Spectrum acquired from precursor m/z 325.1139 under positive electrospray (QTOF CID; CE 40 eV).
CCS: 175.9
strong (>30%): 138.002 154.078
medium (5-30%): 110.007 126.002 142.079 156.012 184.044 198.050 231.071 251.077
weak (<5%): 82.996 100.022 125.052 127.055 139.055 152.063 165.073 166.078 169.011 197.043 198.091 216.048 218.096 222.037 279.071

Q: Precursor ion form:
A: [M+H]+
Q: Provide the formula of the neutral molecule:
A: C14H17FN4O2S
Q: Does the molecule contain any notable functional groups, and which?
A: ester; aniline nitrogen; thiazole; pyrimidine; aryl fluoride
Q: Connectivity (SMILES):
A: c1(NCc2nc(C(=O)OCC)c(C)s2)ncnc(CC)c1F
